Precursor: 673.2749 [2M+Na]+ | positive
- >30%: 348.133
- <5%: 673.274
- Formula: C18H19N3O3
- MS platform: Bruker timsTOF Pro 2
- Energy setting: 20 eV
- CCS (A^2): 255.1
